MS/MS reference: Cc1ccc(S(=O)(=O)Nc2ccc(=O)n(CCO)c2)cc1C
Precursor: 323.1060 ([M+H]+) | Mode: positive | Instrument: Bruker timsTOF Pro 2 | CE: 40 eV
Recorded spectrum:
mz,intensity,formula
82.0293,22,
109.0530,11,C6H7NO+
110.0244,19,
110.0481,64,C5H6N2O+
121.0404,19,C6H5N2O+
123.0563,20,C6H7N2O+
125.0718,11,C6H9N2O+
136.0639,100,C7H8N2O+
153.0378,11,C8H9OS+
153.0667,23,C7H9N2O2+
154.0750,56,C7H10N2O2+
279.0800,10,C13H15N2O3S+
Collision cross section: 179.1
